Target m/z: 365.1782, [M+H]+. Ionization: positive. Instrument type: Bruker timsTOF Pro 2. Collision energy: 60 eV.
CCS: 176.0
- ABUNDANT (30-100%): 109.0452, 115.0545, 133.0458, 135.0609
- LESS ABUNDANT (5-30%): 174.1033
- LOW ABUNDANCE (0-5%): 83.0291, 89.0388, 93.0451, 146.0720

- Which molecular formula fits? C21H21FN4O
- Proposed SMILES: O=C(N1CCCC(c2nnc3ccccn23)C1)C1(c2cccc(F)c2)CC1
